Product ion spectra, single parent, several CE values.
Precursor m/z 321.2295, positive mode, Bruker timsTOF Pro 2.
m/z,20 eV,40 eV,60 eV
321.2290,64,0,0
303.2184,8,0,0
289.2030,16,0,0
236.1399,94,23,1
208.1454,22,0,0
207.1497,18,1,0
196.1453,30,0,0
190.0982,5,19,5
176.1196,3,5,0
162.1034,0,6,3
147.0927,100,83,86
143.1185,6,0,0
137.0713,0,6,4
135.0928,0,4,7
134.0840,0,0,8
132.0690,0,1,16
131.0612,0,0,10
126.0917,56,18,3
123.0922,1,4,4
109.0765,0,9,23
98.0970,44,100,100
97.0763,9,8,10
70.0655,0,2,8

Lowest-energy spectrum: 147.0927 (C9H11N2+) on top. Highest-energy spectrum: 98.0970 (C6H12N+) on top.
Precursor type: [M+H]+. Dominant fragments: 289.2030 C16H25N4O+; 236.1399 C12H18N3O2+; 208.1454 C11H18N3O+; 207.1497 C12H19N2O+; 196.1453 C10H18N3O+; 190.0982 C10H12N3O+; 147.0927 C9H11N2+; 132.0690 C8H8N2+. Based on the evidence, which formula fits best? C17H28N4O2. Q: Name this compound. 2-[cyclopropyl(ethyl)amino]-1-[(2S,4R)-2-(4,5-dimethyl-1H-imidazol-2-yl)-4-methoxypyrrolidin-1-yl]ethan-1-one. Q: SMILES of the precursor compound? CCN(CC(=O)N1CC(OC)CC1c1nc(C)c(C)[nH]1)C1CC1.
